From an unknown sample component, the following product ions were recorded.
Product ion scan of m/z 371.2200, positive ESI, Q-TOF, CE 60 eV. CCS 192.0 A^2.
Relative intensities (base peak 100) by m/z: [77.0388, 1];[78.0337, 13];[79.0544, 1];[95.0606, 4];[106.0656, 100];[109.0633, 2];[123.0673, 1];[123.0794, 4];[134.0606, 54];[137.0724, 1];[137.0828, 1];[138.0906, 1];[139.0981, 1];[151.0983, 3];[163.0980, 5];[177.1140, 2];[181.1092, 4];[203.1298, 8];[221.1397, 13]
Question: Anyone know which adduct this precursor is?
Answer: [M+H]+
Question: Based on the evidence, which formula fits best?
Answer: C19H26N6O2
Question: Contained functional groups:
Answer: amide, alcohol, aniline nitrogen, pyridine, pyrrolidine, pyrimidine
Question: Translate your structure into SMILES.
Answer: CN(C)c1cc(N2CC(O)CC2CNC(=O)CCc2ccccn2)ncn1
